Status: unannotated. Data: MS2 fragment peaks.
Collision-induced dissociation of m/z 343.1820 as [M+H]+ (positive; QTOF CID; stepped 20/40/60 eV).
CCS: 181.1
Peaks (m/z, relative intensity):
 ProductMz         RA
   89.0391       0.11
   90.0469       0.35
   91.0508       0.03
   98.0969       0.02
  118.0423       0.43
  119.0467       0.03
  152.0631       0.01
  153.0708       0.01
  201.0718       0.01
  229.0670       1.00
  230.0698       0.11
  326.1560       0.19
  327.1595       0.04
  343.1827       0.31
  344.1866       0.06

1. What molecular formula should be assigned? C20H23FN2O2
2. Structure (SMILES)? c1ccc(OCc2cccc(C(=O)N3CCC(N)CC3C)c2)cc1F
